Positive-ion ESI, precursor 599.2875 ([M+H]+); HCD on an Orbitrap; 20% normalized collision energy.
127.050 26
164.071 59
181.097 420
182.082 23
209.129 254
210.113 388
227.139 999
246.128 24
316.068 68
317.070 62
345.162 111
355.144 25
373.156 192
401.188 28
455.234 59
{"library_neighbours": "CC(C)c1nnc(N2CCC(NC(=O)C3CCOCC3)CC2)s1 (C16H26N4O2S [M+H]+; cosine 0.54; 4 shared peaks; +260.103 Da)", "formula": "C31H39FN4O7", "fragments": "373.156 C20H22FN2O4+; 227.139 C11H19N2O3+; 210.113 C11H16NO3+; 209.129 C11H17N2O2+; 181.097 C9H13N2O2+", "class": "Carboxylic acids and derivatives / Carboxylic acid derivatives", "smiles": "O(CC)C(=O)C=CC(CC1CCNC1=O)NC(=O)C(CC(=O)C(NC(=O)c1cc(C)on1)C(C)C)Cc1ccc(F)cc1", "name": "Rupintrivir"}
